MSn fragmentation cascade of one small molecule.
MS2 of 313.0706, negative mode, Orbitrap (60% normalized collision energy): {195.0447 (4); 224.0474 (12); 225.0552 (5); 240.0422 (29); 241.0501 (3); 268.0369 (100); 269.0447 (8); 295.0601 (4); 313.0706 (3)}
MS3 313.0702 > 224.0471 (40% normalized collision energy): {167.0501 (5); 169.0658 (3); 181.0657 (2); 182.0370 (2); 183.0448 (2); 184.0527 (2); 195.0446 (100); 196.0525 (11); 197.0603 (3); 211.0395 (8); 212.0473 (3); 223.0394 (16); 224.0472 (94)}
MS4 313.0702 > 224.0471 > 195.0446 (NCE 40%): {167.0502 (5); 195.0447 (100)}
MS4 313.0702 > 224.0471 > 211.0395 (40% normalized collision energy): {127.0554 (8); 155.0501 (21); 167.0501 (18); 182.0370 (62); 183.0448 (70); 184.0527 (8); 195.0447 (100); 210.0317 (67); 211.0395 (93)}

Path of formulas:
C17H13O6- -(C3H5O3)-> C14H8O3- -(CHO)-> C13H7O2-
C17H13O6- -(C3H5O3)-> C14H8O3- -(CH)-> C13H7O3-
Q: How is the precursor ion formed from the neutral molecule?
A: [M-H]-
Q: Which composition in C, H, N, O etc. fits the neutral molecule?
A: C17H14O6
Q: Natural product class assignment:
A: Polyketides; Polycyclic aromatic polyketides; Anthraquinones and anthrones
Q: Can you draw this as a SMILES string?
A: CC(O)Cc1cc(O)c2c(c1)C(=O)c1cc(O)cc(O)c1C2=O
Q: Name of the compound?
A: 1,3,8-trihydroxy-6-[(2S)-2-hydroxypropyl]anthracene-9,10-dione
